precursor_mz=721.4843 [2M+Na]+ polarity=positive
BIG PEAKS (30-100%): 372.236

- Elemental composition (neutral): C18H31N5O2
- Annotated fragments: 372.236 C18H31N5NaO2+
- Write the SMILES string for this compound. CC1CCCCN1C(=O)CN1CCN(c2noc(C(C)(C)C)n2)CC1
- Instrument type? Bruker timsTOF Pro 2
- Energy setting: stepped 20/40/60 eV
- Collision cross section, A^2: 281.2
